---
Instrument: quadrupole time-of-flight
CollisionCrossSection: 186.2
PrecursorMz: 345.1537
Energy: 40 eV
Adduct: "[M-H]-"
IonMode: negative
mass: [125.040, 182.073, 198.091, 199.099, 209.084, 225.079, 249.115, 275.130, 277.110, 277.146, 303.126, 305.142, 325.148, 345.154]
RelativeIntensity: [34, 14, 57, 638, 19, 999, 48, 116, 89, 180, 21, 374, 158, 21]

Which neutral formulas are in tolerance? C10H22ClF3N8 (+0.5 ppm), C18H20F2N4O (+1.3 ppm), C16H25F2N2O2P (-3.5 ppm), C11H17F3N10 (+5.8 ppm), C8H24ClFN10S (+9.0 ppm); 59 CHNOPSFCl formulas within 10 ppm. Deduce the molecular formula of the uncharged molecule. C18H20F2N4O. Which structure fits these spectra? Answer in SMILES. [nH]1nc(C2CC2)nc1-c1cccc(NC(=O)CC2CCCC2(F)F)c1.
